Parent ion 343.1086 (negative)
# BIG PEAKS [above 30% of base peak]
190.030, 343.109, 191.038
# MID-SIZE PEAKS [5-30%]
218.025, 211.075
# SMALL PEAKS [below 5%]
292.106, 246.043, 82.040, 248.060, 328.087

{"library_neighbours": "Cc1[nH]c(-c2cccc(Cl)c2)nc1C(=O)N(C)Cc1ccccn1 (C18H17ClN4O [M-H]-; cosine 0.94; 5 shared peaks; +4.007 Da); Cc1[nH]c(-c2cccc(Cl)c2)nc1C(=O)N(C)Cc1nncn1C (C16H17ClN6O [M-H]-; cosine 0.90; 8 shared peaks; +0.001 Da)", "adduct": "[M-H]-", "formula": "C16H17ClN6O", "groups": "amide; benzene ring; imidazole; aryl chloride", "smiles": "Cc1[nH]c(-c2cccc(Cl)c2)nc1C(=O)N(C)Cc1ncnn1C", "instrument": "Bruker timsTOF Pro 2", "collision_energy": "40 eV", "ccs": "181.3"}
